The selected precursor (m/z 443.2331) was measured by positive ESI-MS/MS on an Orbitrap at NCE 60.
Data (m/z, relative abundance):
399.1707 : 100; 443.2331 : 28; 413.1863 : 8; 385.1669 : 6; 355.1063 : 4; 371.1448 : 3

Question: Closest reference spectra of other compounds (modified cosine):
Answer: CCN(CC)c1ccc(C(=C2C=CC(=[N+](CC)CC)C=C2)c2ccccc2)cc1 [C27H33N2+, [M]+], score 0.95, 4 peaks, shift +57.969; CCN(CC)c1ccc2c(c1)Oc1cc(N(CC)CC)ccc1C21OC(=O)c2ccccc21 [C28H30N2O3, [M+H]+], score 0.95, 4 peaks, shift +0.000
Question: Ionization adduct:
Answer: [M]+
Question: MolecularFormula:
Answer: C28H31N2O3+
Question: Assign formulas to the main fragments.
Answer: 413.1863 C26H25N2O3+; 399.1707 C25H23N2O3+; 385.1669 C25H23NO3+
Question: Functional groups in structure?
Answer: carboxylic acid; aniline nitrogen; benzene ring
Question: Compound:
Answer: Rhodamine B cation
Question: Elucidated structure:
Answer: CCN(CC)c1ccc2c(-c3ccccc3C(=O)O)c3ccc(=[N+](CC)CC)cc-3oc2c1
